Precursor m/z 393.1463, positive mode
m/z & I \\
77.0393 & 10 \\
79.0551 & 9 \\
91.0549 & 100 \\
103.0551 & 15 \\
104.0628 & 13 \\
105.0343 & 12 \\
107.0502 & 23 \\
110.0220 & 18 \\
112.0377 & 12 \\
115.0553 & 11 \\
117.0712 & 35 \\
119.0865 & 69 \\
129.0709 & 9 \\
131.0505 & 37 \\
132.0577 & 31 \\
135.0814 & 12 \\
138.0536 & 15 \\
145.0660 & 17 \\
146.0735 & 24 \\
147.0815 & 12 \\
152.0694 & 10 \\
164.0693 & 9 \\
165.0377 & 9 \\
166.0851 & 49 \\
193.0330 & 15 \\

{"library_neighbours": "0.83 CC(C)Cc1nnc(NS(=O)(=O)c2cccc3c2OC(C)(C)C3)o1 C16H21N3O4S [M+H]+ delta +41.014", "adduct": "[M+H]+", "candidate_formulas": "C20H25FN2OS2 (-0.5 ppm), C12H18F6N6O2 (-1.3 ppm), C10H23F2N6O6P (+1.4 ppm), C17H23F3N2O3S (+2.2 ppm), C10H24ClF2N8O2P (-6.7 ppm); 145 CHNOPSFCl formulas within 10 ppm", "formula": "C17H23F3N2O3S", "fragments": "138.0536 C5H7F3N+, 112.0377 C3H5F3N+, 110.0220 C3H3F3N+", "rdbe": "6", "smiles": "c1ccc2c(c1S(=O)(=O)NCC1CCN(CC(F)(F)F)C1)OC(C)(C)C2", "instrument": "Bruker timsTOF Pro 2", "collision_energy": "60 eV", "ccs": "186.4"}
